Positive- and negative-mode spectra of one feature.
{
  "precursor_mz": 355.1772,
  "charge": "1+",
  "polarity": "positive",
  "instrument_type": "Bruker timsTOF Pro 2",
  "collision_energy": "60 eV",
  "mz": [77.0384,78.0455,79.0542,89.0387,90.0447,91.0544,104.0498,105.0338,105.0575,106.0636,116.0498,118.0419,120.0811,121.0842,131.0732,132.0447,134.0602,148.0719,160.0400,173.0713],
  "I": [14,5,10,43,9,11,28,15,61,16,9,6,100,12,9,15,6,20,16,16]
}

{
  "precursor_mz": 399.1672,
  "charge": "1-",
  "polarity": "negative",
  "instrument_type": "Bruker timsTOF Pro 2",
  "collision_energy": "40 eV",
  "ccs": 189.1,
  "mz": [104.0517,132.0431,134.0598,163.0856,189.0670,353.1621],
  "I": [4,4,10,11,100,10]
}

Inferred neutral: 354.1699 from 355.1772 as [M+H]+; 354.1690 from 399.1672 as [M+HCOO]-
{"formula": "C19H22N4O3", "fragments": "from the [M+HCOO]- precursor, 353.1621 C19H21N4O3-; 189.0670 C10H9N2O2-; 134.0598 C8H8NO-; 104.0517 C7H6N-", "smiles": "CNC(=O)c1ccc(CNC(=O)NCc2ccc(C(=O)NC)cc2)cc1"}
